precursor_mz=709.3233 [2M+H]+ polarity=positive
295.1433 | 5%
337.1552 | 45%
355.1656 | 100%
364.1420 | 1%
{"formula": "C20H22N2O4", "fragments": "355.1656 C20H23N2O4+; 337.1552 C20H21N2O3+; 295.1433 C18H19N2O2+", "rdbe": "11", "smiles": "CC(=O)Nc1cccc(C(C)NC(=O)CCc2ccc(C(=O)O)cc2)c1", "instrument": "Bruker timsTOF Pro 2", "collision_energy": "20 eV", "ccs": "249.7"}
